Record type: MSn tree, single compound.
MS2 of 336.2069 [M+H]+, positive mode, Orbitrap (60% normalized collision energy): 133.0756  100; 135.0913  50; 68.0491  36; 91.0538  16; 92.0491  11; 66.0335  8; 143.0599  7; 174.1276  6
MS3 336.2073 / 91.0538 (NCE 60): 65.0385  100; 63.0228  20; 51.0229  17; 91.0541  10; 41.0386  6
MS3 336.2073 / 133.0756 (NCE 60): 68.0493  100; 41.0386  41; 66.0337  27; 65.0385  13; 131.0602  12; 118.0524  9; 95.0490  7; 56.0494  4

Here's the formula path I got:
C21H26N3O+, minus C14H19N3O gives C7H7+
C21H26N3O+, minus C13H17NO gives C8H9N2+
FORMULA	C21H25N3O
SMILES	Cc1cc(C(=O)N2CCC(Cc3ccccc3)CC2)nc(C2CC2)n1
